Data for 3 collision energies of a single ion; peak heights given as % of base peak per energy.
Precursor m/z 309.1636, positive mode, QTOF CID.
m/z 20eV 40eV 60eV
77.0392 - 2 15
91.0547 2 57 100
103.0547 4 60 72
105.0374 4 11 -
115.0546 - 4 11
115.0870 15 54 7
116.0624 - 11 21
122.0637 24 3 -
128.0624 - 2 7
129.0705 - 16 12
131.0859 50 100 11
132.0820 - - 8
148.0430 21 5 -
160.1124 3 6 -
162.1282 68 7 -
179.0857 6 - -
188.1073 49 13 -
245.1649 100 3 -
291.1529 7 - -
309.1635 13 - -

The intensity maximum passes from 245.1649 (C15H21N2O+) at low energy to 91.0547 (C7H7+) at high energy.
State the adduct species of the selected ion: [M+H]+
Chemical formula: C16H24N2O2S
Connectivity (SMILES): CS(=O)CC(C)NC(=O)N(C)CC1(c2ccccc2)CC1
